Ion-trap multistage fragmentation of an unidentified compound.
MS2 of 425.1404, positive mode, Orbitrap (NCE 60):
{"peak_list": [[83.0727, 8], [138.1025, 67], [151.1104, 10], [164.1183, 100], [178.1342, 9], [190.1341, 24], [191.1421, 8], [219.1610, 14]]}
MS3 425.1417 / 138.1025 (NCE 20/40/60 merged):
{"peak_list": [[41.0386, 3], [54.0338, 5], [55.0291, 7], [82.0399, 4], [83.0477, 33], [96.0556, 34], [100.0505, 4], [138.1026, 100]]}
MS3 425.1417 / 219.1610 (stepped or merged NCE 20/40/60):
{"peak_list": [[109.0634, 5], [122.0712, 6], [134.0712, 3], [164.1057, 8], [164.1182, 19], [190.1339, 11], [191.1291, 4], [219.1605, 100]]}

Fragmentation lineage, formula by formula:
C19H26ClN4O3S+, minus C12H14ClNO3S gives C7H12N3+
C19H26ClN4O3S+, minus C7H7ClO3S gives C12H19N4+
ADDUCT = [M+H]+
FORMULA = C19H25ClN4O3S
SMILES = COc1ccc(S(=O)(=O)N2CCCC(c3nnc4n3CCCCC4)C2)cc1Cl
